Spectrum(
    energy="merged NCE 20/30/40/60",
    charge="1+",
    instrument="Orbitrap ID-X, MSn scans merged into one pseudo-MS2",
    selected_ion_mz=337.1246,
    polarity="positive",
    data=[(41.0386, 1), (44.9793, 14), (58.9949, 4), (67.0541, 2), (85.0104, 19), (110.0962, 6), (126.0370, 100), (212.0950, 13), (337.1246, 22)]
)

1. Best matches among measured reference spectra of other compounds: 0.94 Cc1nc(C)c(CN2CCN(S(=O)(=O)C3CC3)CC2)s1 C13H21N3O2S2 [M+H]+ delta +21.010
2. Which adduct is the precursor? [M+H]+
3. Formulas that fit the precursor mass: C16H21ClN4S (-0.7 ppm), C9H12F4N10 (-2.8 ppm), C15H19F3O5 (-3.4 ppm); 34 CHNOPSFCl formulas within 5 ppm
4. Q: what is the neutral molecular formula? C16H21ClN4S
5. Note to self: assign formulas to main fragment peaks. 212.0950 C10H15ClN3+, 126.0370 C6H8NS+, 110.0962 C7H12N+
6. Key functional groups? tertiary amine; piperidine; pyrrolidine; pyrazole; thiazole; aryl chloride
7. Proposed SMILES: Cc1nc(C)c(CN2C3CCC2CC(n2cc(Cl)cn2)C3)s1
